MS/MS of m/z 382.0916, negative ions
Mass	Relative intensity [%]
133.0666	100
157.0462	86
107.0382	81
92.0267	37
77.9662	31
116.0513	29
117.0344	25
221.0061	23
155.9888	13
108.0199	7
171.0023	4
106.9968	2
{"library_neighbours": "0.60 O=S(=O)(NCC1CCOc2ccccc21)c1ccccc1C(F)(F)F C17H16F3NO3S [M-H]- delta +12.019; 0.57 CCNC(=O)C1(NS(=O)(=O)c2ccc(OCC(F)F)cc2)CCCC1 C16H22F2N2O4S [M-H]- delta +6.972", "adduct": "[M-H]-", "neutral_mass": "383.1003", "formula": "C18H19F2NO4S", "fragments": "155.9888 C6H4O3S-; 117.0344 C8H5O-; 92.0267 C6H4O-; 77.9662 NO2S-", "smiles": "O=S(=O)(NCC1CCOc2ccccc21)c1ccc(OCC(F)F)cc1", "instrument": "Bruker timsTOF Pro 2", "collision_energy": "60 eV", "ccs": "198.6"}
